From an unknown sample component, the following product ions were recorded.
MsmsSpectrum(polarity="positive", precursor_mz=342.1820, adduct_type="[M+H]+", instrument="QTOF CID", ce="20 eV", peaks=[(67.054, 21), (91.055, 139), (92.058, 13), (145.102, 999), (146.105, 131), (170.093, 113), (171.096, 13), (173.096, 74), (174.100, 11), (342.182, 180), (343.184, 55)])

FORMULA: C19H23N3O3
SMILES: Cc1nnc(C2CN(C(=O)C3(Cc4ccccc4)CCC3)CCO2)o1
